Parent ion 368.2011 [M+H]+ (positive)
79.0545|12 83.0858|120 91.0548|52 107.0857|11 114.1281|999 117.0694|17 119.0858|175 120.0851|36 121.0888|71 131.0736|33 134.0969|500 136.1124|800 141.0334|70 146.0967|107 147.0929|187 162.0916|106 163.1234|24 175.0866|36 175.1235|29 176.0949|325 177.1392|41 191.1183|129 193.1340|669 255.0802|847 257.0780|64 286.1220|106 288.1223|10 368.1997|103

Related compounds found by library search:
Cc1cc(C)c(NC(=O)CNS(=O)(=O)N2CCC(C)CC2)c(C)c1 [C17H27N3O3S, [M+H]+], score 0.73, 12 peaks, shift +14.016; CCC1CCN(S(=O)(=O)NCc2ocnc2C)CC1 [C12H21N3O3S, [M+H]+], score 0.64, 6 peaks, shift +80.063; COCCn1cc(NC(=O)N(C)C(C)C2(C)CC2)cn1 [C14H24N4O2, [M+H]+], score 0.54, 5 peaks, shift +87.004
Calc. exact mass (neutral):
367.1930
Formulas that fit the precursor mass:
C13H24F3N7O2 (-1.5 ppm), C18H29N3O3S (+2.3 ppm), C18H32ClF2NS (+7.1 ppm), C17H28F3NO4 (-8.8 ppm); 44 CHNOPSFCl formulas within 10 ppm
Which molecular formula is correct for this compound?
C18H29N3O3S
Major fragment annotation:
255.0802 C11H15N2O3S+; 136.1124 C9H14N+; 114.1281 C7H16N+
Mass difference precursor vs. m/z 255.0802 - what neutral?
C7H15N
Structure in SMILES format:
Cc1cc(C)c(NC(=O)CNS(=O)(=O)N(C)C2CCCCC2)c(C)c1
Which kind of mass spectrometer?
Bruker timsTOF Pro 2
Which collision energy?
stepped 20/40/60 eV
CCS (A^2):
190.4
